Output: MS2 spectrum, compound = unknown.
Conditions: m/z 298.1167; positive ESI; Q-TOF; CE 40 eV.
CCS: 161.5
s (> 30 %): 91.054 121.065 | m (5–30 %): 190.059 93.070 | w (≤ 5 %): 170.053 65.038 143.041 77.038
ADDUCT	[M+H]+
NEUTRAL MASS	297.1089
PRECURSOR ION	C14H15F3N3O+
DIAGNOSTIC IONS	91.054 = benzyl/tropylium; 77.038 = phenyl
FORMULA	C14H14F3N3O
SMILES	COc1ccccc1CNc1nc(C)cc(C(F)(F)F)n1
